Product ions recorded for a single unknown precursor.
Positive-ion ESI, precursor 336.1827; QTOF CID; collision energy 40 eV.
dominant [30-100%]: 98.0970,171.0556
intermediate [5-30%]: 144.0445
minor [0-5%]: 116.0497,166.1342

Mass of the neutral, [M+H]+ basis: 336.1827 - 1.0073 = 335.1754 Da
Of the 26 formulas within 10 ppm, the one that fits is C19H21N5O (+2.4 ppm, RDBE 12).
Fragment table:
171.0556 C10H7N2O+, loss of C9H15N3
166.1342 C9H16N3+, loss of C10H6N2O
98.0970 C6H12N+, loss of C13H10N4O
Each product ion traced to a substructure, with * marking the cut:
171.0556 *C(=O)c1c[nH]nc1-c1ccccc1
166.1342 *N1CCC(Cn2cccn2)CC1
98.0970 *CC1CCN(*)CC1
Verdict: 1-(3-phenyl-1H-pyrazole-4-carbonyl)-4-[(1H-pyrazol-1-yl)methyl]piperidine, formula C19H21N5O, SMILES O=C(c1c[nH]nc1-c1ccccc1)N1CCC(Cn2cccn2)CC1.
